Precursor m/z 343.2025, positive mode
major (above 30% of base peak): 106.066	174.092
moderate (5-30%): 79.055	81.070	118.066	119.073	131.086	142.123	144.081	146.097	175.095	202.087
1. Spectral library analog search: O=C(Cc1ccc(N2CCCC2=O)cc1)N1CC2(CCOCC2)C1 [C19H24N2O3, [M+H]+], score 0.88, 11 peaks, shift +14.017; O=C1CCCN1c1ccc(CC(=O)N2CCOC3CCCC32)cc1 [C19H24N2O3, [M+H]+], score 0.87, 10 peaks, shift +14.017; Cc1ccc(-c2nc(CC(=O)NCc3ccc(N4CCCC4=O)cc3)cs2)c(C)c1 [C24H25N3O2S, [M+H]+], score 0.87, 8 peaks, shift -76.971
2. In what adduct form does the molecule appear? [M+H]+
3. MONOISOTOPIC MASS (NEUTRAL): 342.1943
4. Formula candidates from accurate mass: C20H26N2O3 (+2.6 ppm), C10H27FN8O2S (-2.8 ppm), C16H32ClFO4 (-6.1 ppm), C20H29ClF2 (+7.7 ppm), C17H27F5O (-8.7 ppm); 39 CHNOPSFCl formulas within 10 ppm
5. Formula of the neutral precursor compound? C20H26N2O3
6. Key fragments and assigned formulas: 174.092 C11H12NO+, 142.123 C8H16NO+, 131.086 C10H11+, 106.066 C7H8N+, 81.070 C6H9+
7. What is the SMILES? O=C1CCCN1c1ccc(CC(=O)N2CCOC3CCCCC32)cc1
8. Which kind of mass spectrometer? Bruker timsTOF Pro 2
9. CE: 60 eV
10. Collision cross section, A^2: 190.5
